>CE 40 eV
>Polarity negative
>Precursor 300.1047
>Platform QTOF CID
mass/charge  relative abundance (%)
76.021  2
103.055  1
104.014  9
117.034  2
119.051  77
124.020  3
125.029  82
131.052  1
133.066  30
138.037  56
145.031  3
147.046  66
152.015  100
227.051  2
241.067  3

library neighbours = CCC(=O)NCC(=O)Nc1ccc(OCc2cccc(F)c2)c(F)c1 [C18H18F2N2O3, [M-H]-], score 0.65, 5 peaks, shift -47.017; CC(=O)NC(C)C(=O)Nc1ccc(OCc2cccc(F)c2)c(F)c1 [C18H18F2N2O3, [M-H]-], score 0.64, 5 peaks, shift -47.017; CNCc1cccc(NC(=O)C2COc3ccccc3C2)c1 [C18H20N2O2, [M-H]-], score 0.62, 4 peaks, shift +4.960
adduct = [M-H]-
formula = C17H16FNO3
fragments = 152.015 C7H3FNO2-; 125.029 C6H4FNO-; 119.051 C8H7O-
smiles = COc1ccc(NC(=O)C2COc3ccccc3C2)cc1F
